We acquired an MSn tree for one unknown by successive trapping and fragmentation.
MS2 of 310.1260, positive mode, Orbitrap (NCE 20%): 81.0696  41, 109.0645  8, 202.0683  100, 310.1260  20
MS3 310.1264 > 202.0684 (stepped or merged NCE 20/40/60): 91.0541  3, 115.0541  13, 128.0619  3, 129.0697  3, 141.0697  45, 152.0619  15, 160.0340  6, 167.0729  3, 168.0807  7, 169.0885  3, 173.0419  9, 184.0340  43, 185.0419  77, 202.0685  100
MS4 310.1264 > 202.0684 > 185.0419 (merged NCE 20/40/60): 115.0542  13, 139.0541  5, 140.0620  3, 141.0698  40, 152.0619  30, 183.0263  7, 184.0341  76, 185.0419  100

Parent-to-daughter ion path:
C19H20NOS+ -(C7H8O)-> C12H12NS+ -(H3N)-> C12H9S+
Adduct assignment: [M+H-H2O]+
Formula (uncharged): C19H21NO2S
SMILES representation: O=C(NCC(O)c1ccc(-c2cccs2)cc1)C1CC=CCC1
